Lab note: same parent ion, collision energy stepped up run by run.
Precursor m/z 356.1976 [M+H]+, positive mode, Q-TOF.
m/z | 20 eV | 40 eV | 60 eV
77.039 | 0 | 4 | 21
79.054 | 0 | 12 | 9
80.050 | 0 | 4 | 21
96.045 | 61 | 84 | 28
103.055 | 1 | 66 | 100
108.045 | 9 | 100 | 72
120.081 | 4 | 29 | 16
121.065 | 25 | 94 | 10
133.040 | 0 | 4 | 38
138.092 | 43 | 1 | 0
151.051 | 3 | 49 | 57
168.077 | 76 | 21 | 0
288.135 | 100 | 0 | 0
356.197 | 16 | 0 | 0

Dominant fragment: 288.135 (C15H18N3O3+) at low energy, 103.055 (C8H7+) at high energy.
FRAGMENTS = 288.135 C15H18N3O3+, 168.077 C7H10N3O2+, 151.051 C7H7N2O2+, 138.092 C8H12NO+, 133.040 C7H5N2O+, 121.065 C8H9O+, 120.081 C8H10N+, 108.045 C6H6NO+
FORMULA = C20H25N3O3
SMILES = C1(Oc2ccc(CNC(=O)NC(CO)c3ccccc3)cn2)CCCC1
